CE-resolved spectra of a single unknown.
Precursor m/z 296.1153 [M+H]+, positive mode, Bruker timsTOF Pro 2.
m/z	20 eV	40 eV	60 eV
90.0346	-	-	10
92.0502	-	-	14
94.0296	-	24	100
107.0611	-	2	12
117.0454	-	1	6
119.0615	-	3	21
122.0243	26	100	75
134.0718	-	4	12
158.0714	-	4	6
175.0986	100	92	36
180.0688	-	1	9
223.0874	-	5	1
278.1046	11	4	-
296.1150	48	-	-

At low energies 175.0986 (C9H11N4+) dominates the spectrum; 94.0296 (C5H4NO+) does so at high energies.
Suggest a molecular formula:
C15H13N5O2
SMILES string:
Cc1nc(-c2cccc(NC(=O)c3cccnc3O)c2)n[nH]1
Molecule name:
2-hydroxy-N-[3-(5-methyl-1H-1,2,4-triazol-3-yl)phenyl]pyridine-3-carboxamide
